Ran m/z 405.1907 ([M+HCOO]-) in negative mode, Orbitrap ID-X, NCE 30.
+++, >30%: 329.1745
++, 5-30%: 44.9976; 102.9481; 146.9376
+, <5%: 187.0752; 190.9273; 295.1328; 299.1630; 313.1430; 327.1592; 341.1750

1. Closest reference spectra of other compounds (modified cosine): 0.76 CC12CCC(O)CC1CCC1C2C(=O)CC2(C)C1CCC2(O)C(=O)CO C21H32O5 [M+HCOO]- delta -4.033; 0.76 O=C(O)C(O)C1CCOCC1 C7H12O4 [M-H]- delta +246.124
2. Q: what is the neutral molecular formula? C21H28O5
3. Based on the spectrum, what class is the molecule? Lipids and lipid-like molecules > Steroids and steroid derivatives > Hydroxysteroids
4. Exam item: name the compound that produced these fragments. prednisolone
5. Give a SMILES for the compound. CC12C=CC(=O)C=C1CCC1C2C(O)CC2(C)C1CCC2(O)C(=O)CO
